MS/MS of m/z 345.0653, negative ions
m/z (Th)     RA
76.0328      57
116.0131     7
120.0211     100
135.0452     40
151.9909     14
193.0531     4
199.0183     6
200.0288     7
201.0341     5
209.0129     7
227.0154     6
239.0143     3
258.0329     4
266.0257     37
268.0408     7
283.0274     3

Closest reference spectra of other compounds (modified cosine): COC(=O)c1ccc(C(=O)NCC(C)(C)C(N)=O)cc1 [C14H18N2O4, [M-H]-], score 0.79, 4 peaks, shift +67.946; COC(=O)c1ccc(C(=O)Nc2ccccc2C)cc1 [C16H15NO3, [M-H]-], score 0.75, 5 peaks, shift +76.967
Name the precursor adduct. [M-H]-
Neutral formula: C17H15ClN2O4
Major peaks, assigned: 200.0288 C12H7ClN-, 151.9909 C7H3ClNO-, 135.0452 C8H7O2-, 116.0131 C7H2NO-, 76.0328 C6H4-
Which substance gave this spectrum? methyl 4-{[4-chloro-2-(methylcarbamoyl)phenyl]carbamoyl}benzoate
Putative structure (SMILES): CNC(=O)c1cc(Cl)ccc1NC(=O)c1ccc(C(=O)OC)cc1
Which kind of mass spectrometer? Bruker timsTOF Pro 2
Energy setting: 60 eV
Collision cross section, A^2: 181.7
